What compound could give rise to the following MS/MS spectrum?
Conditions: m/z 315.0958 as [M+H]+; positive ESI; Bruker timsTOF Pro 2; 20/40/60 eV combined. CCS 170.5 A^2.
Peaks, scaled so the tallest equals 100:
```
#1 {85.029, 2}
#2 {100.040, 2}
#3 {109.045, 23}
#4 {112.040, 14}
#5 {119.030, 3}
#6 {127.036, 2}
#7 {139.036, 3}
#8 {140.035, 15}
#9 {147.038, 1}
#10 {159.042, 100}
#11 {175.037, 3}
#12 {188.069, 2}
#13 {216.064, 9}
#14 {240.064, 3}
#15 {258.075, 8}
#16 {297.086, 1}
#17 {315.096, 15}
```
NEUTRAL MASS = 314.0878
PRECURSOR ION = C14H14F3N2O3+
FRAGMENTS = 216.064 C10H9F3NO+, 159.042 C8H6F3+, 140.035 C6H6NO3+, 109.045 C7H6F+
FORMULA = C14H13F3N2O3
RDBE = 8
GROUPS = amide, benzene ring, trifluoromethyl
SMILES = Cc1cc(OCC(=O)NCc2ccc(C(F)(F)F)cc2)no1
NAME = 2-[(5-methyl-1,2-oxazol-3-yl)oxy]-N-{[4-(trifluoromethyl)phenyl]methyl}acetamide
